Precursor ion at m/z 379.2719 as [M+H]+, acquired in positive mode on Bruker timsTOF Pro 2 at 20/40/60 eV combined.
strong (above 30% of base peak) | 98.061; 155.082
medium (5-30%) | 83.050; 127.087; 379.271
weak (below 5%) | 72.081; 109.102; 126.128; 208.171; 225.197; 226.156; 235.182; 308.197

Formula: C20H34N4O3
Smiles: CC1CC1C(=O)NCC1CCC(CNC(=O)CNC(=O)N2CCCC2)CC1
